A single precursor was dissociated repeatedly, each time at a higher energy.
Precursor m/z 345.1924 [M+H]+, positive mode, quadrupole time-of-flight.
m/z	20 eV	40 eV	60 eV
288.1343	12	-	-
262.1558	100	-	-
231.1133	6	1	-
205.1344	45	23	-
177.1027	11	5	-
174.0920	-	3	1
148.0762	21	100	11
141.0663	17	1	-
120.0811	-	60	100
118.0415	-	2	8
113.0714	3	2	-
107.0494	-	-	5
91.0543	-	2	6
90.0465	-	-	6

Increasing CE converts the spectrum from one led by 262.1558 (C14H20N3O2+) to one led by 120.0811 (C8H10N+).
{"fragments": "288.1343 C15H18N3O3+; 262.1558 C14H20N3O2+; 205.1344 C12H17N2O+; 177.1027 C10H13N2O+; 148.0762 C9H10NO+; 141.0663 C6H9N2O2+; 120.0811 C8H10N+", "formula": "C18H24N4O3", "smiles": "c1cc(C(=O)NC)ccc1CN(C(=O)CNC(=O)NC1CC1)C1CC1"}
